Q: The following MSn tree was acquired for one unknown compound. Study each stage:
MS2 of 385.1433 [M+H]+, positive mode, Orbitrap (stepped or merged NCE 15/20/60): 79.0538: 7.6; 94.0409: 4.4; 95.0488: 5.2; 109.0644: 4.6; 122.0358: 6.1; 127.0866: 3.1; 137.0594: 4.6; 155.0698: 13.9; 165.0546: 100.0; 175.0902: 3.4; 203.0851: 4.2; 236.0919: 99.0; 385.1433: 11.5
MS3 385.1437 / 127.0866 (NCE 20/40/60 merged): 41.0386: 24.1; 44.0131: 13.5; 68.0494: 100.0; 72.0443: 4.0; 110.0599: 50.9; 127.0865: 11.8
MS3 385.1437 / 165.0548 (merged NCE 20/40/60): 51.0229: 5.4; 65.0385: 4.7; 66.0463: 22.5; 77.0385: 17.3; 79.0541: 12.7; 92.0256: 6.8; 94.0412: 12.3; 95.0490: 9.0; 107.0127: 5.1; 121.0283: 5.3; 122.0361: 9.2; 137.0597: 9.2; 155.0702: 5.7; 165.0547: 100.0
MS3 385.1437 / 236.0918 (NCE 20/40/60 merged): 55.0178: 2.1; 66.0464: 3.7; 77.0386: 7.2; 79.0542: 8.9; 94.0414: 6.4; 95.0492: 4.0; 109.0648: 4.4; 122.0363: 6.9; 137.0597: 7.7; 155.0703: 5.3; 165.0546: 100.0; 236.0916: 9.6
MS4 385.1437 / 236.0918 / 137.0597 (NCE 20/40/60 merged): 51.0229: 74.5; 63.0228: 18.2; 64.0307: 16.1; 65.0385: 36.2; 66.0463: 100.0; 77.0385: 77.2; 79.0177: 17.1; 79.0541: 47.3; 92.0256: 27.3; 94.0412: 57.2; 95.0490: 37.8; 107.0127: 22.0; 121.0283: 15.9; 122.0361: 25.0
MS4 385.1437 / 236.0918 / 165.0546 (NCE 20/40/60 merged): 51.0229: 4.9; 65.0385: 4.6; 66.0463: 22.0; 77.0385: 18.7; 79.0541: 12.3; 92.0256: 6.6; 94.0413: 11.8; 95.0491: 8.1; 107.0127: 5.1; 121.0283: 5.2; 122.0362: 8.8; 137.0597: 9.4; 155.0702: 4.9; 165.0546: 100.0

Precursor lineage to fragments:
C17H25N2O6S+, minus C11H14O5S gives C6H11N2O+
C17H25N2O6S+, minus C8H16N2O3S gives C9H9O3+
C17H25N2O6S+, minus C5H11NO2S gives C12H14NO4+, minus C4H5NO2 gives C8H9O2+
C17H25N2O6S+, minus C5H11NO2S gives C12H14NO4+, minus C3H5NO gives C9H9O3+
Formula	C17H24N2O6S
Smiles	O=C(CCNC(=O)c1ccc(OC)c(OC)c1)NC(CCSC)C(=O)O
